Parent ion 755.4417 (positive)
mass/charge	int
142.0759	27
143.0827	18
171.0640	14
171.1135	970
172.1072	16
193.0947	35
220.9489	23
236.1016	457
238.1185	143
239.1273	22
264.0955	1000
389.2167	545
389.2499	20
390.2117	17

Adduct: [2M+Na]+
Neutral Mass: 366.2267
Formula: C18H30N4O4
Fragments: 264.0955 C10H15N3NaO4+, 236.1016 C9H15N3NaO3+, 193.0947 C8H14N2NaO2+, 171.1135 C8H15N2O2+
Rdbe: 6
Groups: amide, imide, tertiary amine, urea, carbamate, piperazine
Smiles: CCOC(=O)N1CCN(CC(=O)NC(=O)NCCC2=CCCCC2)CC1
Instrument: Bruker timsTOF Pro 2
Collision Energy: 60 eV
Ccs: 274.1
